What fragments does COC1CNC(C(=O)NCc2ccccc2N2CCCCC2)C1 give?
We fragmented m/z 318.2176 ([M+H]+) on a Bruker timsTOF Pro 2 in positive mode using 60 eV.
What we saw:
**+++ [>30%]** 91.055 [C7H7+]; 118.066 [C8H8N+]; 131.073 [C9H9N+]; 146.097 [C10H12N+]; 174.128 [C12H16N+]
**++ [5-30%]** 68.050 [C4H6N+]; 100.076 [C5H10NO+]; 106.066 [C7H8N+]; 117.058 [C8H7N+]; 120.082 [C8H10N+]; 130.066 [C9H8N+]; 144.081 [C10H10N+]; 158.096 [C11H12N+]; 172.112 [C12H14N+]
**+ [<5%]** 105.070; 162.128 [C11H16N+]
